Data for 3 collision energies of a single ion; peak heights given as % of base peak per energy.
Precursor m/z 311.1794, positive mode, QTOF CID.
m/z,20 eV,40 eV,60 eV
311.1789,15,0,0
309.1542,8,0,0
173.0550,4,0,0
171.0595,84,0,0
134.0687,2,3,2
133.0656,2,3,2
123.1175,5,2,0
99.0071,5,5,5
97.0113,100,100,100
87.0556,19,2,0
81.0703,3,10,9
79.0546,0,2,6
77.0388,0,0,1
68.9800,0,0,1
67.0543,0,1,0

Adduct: [M+H]+
Fragments: 171.0595 C7H11N2OS+; 97.0113 C5H5S+; 87.0556 C3H7N2O+; 81.0703 C6H9+
Formula: C16H26N2O2S
Smiles: CC(CO)(NCC(=O)NCc1cccs1)C1CCCCC1
